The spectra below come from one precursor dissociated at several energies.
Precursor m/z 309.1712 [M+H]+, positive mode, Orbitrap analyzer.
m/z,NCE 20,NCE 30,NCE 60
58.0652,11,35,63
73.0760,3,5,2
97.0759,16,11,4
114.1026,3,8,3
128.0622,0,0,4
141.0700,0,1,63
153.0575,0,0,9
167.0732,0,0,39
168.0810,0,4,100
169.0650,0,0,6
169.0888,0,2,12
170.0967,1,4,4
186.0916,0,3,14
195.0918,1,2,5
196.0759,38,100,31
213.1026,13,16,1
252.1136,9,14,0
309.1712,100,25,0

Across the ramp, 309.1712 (C18H21N4O+) is the base peak at the low end and 168.0810 (C12H10N+) at the high end.
1. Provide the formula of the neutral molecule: C18H20N4O
2. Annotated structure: C(c1noc(-c2ccc(-c3ccccc3)nc2C)n1)C(C)NC
